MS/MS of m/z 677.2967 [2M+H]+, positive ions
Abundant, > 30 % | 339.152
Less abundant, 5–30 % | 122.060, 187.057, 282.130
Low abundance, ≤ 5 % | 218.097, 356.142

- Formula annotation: C17H20F2N2O3
- Peak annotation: 122.060 C7H8NO+
- Total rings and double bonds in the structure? 8
- What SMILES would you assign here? COc1cc(CN(C)C(=O)c2[nH]c(C)cc2C)ccc1OC(F)F
- State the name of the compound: N-{[4-(difluoromethoxy)-3-methoxyphenyl]methyl}-N,3,5-trimethyl-1H-pyrrole-2-carboxamide
- Which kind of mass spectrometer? Bruker timsTOF Pro 2
- Collision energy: 40 eV
- Collision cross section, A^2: 244.2
